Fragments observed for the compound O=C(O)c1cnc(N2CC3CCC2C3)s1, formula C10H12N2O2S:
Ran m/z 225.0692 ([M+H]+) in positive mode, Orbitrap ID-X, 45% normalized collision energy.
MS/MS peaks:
53.039 / 47 "C4H5+"; 79.054 / 373 "C6H7+"; 81.070 / 999 "C6H9+"; 86.006 / 21 "C3H4NS+"; 101.017 / 64 "C3H5N2S+"; 113.017 / 26 "C4H5N2S+"; 145.006 / 556 "C4H5N2O2S+"; 157.006 / 627 "C5H5N2O2S+"; 225.069 / 375 "C10H13N2O2S+"
